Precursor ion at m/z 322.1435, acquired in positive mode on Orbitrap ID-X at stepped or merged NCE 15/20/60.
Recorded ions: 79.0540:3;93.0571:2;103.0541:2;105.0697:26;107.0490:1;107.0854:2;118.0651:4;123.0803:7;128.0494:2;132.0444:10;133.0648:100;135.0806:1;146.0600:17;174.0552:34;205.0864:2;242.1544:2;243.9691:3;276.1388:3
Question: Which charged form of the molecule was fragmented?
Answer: [M+H]+
Question: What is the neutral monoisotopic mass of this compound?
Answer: 321.1365
Question: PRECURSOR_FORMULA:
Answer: C20H20NO3+
Question: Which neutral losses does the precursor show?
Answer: CH2O2 (formic acid (or H2O + CO)) to 276.1388
Question: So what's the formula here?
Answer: C20H19NO3
Question: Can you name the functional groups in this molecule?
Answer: carboxylic acid; ketone; benzene ring; indole
Question: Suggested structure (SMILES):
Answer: Cc1ccc(C(=O)CC(C(=O)O)c2c[nH]c3ccccc23)c(C)c1
Question: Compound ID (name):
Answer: Auxinole
